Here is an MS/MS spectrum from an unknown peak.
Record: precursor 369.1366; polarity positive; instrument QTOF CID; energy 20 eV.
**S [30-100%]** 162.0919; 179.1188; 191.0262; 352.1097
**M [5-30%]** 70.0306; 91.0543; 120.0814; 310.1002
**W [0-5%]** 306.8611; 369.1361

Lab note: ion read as [M+H]+, so M = 369.1366 - 1.0073 = 368.1293 Da.
Formula: C21H21ClN2O2, +0.5 ppm, RDBE 12 (one of 104 candidates at 10 ppm).
Fragment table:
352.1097 C21H19ClNO2+, loss of ammonia (H3N)
310.1002 C19H17ClNO+, loss of C2H5NO
191.0262 C11H8ClO+, loss of C10H14N2O
179.1188 C10H15N2O+, loss of C11H7ClO
162.0919 C10H12NO+, loss of C11H10ClNO
120.0814 C8H10N+, loss of C13H12ClNO2
91.0543 C7H7+, loss of C14H15ClN2O2; benzyl/tropylium
70.0306 C3H4NO+, loss of C18H18ClNO
Matched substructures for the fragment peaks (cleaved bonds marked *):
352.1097 *C(=O)CCN(Cc1ccccc1)C(=O)C1C2Cc3cc(Cl)ccc3C21
310.1002 *CN(Cc1ccccc1)C(=O)C1C2Cc3cc(Cl)ccc3C21
191.0262 *C(=O)C1C2Cc3cc(Cl)ccc3C21
179.1188 *N(CCC(N)=O)Cc1ccccc1
Best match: NC(=O)CCN(Cc1ccccc1)C(=O)C1C2Cc3cc(Cl)ccc3C21 [C21H21ClN2O2]
